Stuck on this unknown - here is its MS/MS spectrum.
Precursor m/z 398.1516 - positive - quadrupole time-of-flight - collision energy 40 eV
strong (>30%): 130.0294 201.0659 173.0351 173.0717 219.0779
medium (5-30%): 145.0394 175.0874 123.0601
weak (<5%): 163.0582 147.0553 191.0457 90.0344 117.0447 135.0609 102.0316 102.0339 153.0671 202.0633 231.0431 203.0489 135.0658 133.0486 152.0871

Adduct [M+H]+ -> M = 398.1516 - 1.0073 = 397.1443 Da
Accurate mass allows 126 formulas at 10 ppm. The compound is C21H20FN3O4 (+1.4 ppm, 13 rings plus double bonds).
Subformula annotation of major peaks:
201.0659 C11H9N2O2+, loss of C10H12FNO2
191.0457 C9H7N2O3+, loss of C12H14FNO
147.0553 C8H7N2O+, loss of C13H14FNO3
145.0394 C8H5N2O+, loss of C13H16FNO3
123.0601 C8H8F+, loss of C13H13N3O4
Observed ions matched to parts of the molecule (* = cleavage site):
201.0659 *C(=O)c1nn(CC)c(=O)c2ccccc12
191.0457 *OC(=O)c1nn(*)c(=O)c2ccccc12
147.0553 *c1nn(*)c(=O)c2ccccc12
145.0394 *c1nn(*)c(=O)c2ccccc12
Formula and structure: C21H20FN3O4; CCn1nc(C(=O)OCC(=O)NCCc2ccc(F)cc2)c2ccccc2c1=O
